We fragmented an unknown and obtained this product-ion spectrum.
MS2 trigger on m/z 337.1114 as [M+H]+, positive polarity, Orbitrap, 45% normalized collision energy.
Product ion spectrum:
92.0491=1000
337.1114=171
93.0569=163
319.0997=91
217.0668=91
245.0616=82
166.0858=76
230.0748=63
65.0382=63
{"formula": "C18H16N4OS", "groups": "pyridine, thiophene, pyrimidine", "smiles": "Cc1cc(C)c2c(n1)sc1c(=O)n(Cc3cccnc3)c(C)nc12"}
